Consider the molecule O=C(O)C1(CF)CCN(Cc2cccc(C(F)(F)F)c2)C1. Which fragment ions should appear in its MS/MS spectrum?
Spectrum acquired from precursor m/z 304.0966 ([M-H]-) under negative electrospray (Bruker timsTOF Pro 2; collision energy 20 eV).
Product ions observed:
<mzs>240.1002 145.0268 94.0655 211.0733 304.0974 200.0877 220.0936 191.0669</mzs>
<intensities>100 35 26 17 10 9 8 6</intensities>
<label>"C13H13F3N-" "C7H4F3-" "C6H8N-" "C12H10F3-" "C14H14F4NO2-" "C13H11FN-" "C13H12F2N-" ""</label>
Collision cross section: 191.9
